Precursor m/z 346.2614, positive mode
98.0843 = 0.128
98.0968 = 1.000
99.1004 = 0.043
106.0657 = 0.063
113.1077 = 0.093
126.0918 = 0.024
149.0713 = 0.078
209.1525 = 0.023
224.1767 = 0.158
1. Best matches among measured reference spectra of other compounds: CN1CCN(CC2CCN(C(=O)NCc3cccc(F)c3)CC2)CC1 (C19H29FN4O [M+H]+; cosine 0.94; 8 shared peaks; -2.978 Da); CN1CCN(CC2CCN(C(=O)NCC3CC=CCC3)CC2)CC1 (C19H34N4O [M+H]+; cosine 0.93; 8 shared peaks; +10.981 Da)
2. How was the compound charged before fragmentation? [M+H]+
3. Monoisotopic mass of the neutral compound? 345.2529
4. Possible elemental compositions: C18H36ClN3O (-1.6 ppm), C19H31N5O (+3.7 ppm), C19H39NS2 (+5.0 ppm), C14H31F4N5 (+7.4 ppm), C18H35NO5 (+7.5 ppm); 8 CHNOPSFCl formulas within 10 ppm
5. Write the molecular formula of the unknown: C19H31N5O
6. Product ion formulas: 224.1767 C12H22N3O+; 98.0968 C6H12N+; 98.0843 C5H10N2+
7. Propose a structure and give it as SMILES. CN1CCN(CC2CCN(C(=O)NCCc3cccnc3)CC2)CC1
8. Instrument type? Bruker timsTOF Pro 2
9. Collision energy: 40 eV
10. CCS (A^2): 176.7
